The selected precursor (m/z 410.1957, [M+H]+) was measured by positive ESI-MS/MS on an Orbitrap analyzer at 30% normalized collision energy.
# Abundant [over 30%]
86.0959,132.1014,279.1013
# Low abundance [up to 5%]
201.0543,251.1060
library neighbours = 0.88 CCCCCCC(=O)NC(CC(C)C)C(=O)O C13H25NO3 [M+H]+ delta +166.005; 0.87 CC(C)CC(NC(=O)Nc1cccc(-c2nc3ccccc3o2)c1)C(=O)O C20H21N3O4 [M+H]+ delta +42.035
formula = C24H27NO5
diagnostic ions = 86.0959 = leucine/isoleucine immonium
groups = carboxylic acid, phenol, secondary amine, benzene ring
smiles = OC(=O)C(CC(C)C)NCc1c(O)ccc2c(C)c(Cc3ccccc3)c(=O)oc12
name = EiM07-17296
